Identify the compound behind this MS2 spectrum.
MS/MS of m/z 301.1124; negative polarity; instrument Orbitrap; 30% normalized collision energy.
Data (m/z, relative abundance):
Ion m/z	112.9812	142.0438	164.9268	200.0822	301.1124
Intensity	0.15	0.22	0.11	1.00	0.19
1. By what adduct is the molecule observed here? [M-H]-
2. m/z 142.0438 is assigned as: C5H8N3S-
3. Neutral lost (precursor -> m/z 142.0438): C10H9NO
4. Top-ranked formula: C15H18N4OS
5. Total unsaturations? 9
6. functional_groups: lactam; aniline nitrogen; benzene ring
7. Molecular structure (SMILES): CCCc1nsc(NC2CCc3ccccc3NC2=O)n1
